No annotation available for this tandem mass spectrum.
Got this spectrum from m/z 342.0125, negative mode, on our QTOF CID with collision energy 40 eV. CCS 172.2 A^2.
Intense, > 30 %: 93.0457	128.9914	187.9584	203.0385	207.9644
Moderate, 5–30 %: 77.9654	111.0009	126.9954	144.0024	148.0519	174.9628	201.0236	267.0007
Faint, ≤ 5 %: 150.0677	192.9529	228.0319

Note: [M-H]- assumed; M = 342.0125 + 1.0073 = 343.0198 Da.
Formula: C13H11ClFN3O3S, +1.2 ppm, RDBE 9 (one of 112 candidates at 10 ppm).
Can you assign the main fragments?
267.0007 C8H9ClFN2O3S-, loss of C5HN
207.9644 C6H4ClFNO2S-, loss of C7H6N2O
187.9584 C6H3ClNO2S-, loss of C7H7FN2O
174.9628 C6H4ClO2S-, loss of C7H6FN3O
128.9914 C6H3ClF-, loss of C7H7N3O3S
93.0457 C5H5N2-, loss of C8H5ClFNO3S
77.9654 NO2S-, loss of C13H10ClFN2O
Note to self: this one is O=C(CNS(=O)(=O)c1cc(Cl)ccc1F)Nc1cccnc1, C13H11ClFN3O3S.
